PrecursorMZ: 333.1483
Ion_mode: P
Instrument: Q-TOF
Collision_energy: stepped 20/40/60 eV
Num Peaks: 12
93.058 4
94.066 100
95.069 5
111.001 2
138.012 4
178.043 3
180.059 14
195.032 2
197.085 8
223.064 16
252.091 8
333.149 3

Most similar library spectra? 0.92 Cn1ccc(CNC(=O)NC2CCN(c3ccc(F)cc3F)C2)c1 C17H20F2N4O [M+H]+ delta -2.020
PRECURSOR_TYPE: [M+H]+
What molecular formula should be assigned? C17H21ClN4O
Identify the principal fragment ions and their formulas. 223.064 C11H12ClN2O+; 180.059 C10H11ClN+; 94.066 C6H8N+
Groups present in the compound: aniline nitrogen, urea, benzene ring, pyrrolidine, aryl chloride
Known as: 1-[1-(4-chlorophenyl)pyrrolidin-3-yl]-3-[(1-methyl-1H-pyrrol-2-yl)methyl]urea
Which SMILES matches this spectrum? Cn1cccc1CNC(=O)NC1CCN(c2ccc(Cl)cc2)C1
